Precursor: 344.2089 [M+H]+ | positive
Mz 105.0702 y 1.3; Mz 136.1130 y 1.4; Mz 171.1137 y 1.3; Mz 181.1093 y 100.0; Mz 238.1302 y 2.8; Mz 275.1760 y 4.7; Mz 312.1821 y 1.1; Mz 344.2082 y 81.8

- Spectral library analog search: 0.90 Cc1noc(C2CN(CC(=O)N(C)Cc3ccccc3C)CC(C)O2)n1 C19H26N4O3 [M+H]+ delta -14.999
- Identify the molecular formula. C18H25N5O2
- Which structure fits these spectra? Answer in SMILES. COC1CC(c2ncn[nH]2)N(CC(=O)N(C)Cc2ccccc2C)C1
- Instrument: Bruker timsTOF Pro 2
- Collision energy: 20 eV
- Collision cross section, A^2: 181.5
